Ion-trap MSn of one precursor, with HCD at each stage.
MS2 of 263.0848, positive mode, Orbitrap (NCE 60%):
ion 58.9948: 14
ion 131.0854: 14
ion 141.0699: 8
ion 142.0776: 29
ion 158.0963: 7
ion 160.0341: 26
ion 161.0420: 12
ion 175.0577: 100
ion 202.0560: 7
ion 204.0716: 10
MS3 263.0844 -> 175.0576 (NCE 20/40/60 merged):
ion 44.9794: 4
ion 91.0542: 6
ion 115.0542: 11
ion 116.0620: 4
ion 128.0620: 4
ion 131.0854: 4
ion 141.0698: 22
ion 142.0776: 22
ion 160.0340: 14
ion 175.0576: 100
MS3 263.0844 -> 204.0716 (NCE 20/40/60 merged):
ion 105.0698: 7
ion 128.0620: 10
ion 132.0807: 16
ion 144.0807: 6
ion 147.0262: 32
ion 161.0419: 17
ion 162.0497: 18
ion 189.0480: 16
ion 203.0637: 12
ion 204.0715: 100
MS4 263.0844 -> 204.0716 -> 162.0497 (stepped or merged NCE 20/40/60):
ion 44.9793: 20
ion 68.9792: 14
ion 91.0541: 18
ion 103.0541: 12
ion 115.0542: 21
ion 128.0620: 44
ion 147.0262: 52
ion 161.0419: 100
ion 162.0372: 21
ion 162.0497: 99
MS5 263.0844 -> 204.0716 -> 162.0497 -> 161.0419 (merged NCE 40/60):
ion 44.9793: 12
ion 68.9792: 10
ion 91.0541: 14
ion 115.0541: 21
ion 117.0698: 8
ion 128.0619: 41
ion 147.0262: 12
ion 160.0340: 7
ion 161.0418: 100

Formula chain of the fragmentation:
C13H15N2O2S+ -(C2H3O2)-> C11H12N2S+ -(CH2N2)-> C10H10S+ -(H)-> C10H9S+
- How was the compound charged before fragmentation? [M+H]+
- Give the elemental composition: C13H14N2O2S
- Top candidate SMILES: Cc1ccc(-c2nc(N)sc2CC(=O)O)cc1C
